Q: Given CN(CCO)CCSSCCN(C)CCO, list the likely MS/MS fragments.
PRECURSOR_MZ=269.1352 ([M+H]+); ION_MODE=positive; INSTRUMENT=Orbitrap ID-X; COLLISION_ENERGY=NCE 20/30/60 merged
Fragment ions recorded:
44.0493, 5% <C2H6N+>
45.0334, 4% <C2H5O+>
56.0493, 5% <C3H6N+>
58.0649, 5% <C3H8N+>
61.0104, 5% <C2H5S+>
74.0597, 14% <C3H8NO+>
88.0754, 82% <C4H10NO+>
90.9668, 4% <C2H3S2+>
102.0911, 11% <C5H12NO+>
118.9982, 4% <C4H7S2+>
134.0632, 100% <C5H12NOS+>
194.0668, 27% <C7H16NOS2+>
269.1352, 14% <C10H25N2O2S2+>
